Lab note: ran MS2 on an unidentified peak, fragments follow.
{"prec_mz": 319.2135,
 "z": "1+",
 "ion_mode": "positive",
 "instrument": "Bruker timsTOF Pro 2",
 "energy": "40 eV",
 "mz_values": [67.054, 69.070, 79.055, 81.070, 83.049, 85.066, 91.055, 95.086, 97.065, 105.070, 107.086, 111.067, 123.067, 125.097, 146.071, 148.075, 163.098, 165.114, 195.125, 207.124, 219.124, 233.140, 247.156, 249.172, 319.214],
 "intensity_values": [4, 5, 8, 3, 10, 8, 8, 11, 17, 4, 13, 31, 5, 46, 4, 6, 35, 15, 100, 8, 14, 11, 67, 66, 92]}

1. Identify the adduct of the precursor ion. [M+H]+
2. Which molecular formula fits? C17H26N4O2
3. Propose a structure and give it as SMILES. CC1(C)C(Nc2nccc(NC3CCCOC3)n2)C2CCOC21
